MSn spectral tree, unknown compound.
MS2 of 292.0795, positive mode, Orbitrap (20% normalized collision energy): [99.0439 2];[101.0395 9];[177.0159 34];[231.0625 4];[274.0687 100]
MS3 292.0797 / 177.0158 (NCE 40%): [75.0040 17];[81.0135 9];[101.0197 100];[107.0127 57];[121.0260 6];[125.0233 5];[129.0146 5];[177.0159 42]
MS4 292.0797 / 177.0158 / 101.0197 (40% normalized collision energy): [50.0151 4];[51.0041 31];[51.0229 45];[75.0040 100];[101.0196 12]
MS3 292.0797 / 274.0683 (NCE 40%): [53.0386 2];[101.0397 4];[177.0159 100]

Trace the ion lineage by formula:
C12H13F3NO4+, minus C5H9NO2 gives C7H4F3O2+, minus C2HFO2 gives C5H3F2+
C12H13F3NO4+, minus H2O gives C12H11F3NO3+
Adduct: [M+H]+
Formula: C12H12F3NO4
Smiles: Cc1occ(C(F)(F)F)c1C(=O)NCC1(C(=O)O)CC1
